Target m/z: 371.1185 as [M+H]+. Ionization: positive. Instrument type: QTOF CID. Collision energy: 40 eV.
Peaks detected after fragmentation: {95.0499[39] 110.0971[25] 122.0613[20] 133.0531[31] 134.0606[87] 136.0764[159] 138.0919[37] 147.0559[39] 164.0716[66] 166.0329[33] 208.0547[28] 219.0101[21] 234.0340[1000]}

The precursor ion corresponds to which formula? C18H19N4O3S+. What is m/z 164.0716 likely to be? C9H10NO2+. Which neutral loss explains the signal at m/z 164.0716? C9H9N3OS. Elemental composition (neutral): C18H18N4O3S. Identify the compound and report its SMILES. COc1ccc(-c2nnc(NC(=O)N3CCCc4occc4C3)s2)cc1.
